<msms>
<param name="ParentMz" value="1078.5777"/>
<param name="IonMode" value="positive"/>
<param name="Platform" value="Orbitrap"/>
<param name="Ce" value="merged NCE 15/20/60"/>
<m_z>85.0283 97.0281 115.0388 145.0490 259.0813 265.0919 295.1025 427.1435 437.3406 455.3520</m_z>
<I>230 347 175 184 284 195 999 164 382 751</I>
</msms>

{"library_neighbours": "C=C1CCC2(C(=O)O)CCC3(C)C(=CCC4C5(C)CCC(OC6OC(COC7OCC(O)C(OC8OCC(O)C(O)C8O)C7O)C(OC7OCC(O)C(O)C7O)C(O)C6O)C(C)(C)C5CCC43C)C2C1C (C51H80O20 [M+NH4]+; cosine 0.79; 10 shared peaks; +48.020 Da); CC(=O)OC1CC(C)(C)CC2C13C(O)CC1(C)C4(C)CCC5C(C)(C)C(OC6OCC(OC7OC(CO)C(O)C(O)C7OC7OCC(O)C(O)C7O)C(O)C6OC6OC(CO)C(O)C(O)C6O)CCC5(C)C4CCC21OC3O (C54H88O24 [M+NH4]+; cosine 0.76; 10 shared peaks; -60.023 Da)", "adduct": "[M+NH4]+", "formula": "C52H84O22", "rdbe": "11", "class": "Lipids and lipid-like molecules > Prenol lipids", "smiles": "CC1(C=O)CCC23COC4(CCC5C6(C)CCC(OC7OCC(OC8OC(CO)C(O)C(O)C8OC8OCC(O)C(O)C8O)C(O)C7OC7OC(CO)C(O)C(O)C7O)C(C)(C)C6CCC5(C)C4(C)CC2O)C3C1", "name": "Ardisiacrispin A", "main_family": "Primulaceae"}
